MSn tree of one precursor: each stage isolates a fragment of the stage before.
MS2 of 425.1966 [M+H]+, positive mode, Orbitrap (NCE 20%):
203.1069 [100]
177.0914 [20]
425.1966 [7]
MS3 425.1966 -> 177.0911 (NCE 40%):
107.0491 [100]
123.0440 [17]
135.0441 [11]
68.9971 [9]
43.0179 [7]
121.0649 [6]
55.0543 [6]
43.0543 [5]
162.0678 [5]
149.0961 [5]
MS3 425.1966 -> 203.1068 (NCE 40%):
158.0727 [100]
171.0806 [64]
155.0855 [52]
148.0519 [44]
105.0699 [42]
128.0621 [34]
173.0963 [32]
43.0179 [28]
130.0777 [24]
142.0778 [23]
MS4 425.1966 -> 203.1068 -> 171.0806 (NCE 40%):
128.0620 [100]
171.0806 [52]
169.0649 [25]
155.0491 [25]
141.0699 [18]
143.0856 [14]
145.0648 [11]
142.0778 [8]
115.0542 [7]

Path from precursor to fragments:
C25H29O6+ -(C14H16O4)-> C11H13O2+
C25H29O6+ -(C12H14O4)-> C13H15O2+ -(CH4O)-> C12H11O+
Formula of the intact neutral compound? C25H28O6
What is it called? Dihydromunduletone
Enter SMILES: COc1c(CC(=O)c2cc3c(cc2O)OC(C)(C)C(O)C3)ccc2c1C=CC(C)(C)O2
